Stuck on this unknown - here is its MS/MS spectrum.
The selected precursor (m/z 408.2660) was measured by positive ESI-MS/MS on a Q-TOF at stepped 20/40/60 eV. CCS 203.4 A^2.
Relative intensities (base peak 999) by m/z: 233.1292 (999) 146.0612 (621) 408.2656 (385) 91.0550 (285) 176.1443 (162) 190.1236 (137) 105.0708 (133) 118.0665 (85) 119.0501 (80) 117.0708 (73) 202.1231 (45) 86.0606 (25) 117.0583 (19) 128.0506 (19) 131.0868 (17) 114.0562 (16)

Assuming [M+H]+, what neutral mass results? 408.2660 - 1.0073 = 407.2587 Da.
Mass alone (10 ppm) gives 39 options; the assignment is C25H33N3O2, error +3.6 ppm, RDBE 11.
My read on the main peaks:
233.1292 C13H17N2O2+, loss of C12H17N
190.1236 C12H16NO+, loss of C13H18N2O
176.1443 C12H18N+, loss of C13H16N2O2
146.0612 C9H8NO+, loss of C16H26N2O
119.0501 C8H7O+, loss of C17H27N3O
118.0665 C8H8N+, loss of C17H26N2O2
117.0708 C9H9+, loss of C16H25N3O2
105.0708 C8H9+, loss of C17H25N3O2
91.0550 C7H7+, loss of C18H27N3O2; benzyl/tropylium
Interpreted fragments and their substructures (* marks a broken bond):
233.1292 *C(=O)NCc1ccccc1CN1CCOCC1
190.1236 *Cc1ccccc1CN1CCOCC1
176.1443 *N1CCC(Cc2ccccc2)CC1
146.0612 *Cc1ccccc1CNC(*)=O
Candidate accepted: O=C(NCc1ccccc1CN1CCOCC1)N1CCC(Cc2ccccc2)CC1, C25H33N3O2.
